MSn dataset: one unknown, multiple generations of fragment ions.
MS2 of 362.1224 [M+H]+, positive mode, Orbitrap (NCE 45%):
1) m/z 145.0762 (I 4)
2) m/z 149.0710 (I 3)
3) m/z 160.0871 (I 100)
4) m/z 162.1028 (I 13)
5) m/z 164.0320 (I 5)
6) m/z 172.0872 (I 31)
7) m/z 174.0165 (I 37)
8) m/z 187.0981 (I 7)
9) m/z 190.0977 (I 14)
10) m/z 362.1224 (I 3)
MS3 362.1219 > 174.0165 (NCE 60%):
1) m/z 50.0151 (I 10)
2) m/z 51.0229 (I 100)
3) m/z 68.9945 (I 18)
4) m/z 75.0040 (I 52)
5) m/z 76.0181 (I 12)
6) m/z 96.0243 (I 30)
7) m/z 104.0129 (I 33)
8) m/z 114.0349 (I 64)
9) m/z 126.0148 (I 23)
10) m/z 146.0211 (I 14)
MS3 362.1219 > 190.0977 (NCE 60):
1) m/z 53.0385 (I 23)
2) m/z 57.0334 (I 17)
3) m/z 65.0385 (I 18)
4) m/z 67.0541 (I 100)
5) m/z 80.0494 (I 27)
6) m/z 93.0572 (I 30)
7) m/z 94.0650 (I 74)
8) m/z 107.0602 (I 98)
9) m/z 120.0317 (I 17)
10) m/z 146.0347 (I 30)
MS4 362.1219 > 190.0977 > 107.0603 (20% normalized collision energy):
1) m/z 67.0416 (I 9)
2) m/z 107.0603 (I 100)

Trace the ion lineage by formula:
C17H15F3N5O+ -(C10H12N4)-> C7H3F3NO+
formula	C17H14F3N5O
smiles	Cc1cc2ncc3c(n2n1)CCN(C(=O)c1ccc(C(F)(F)F)nc1)C3
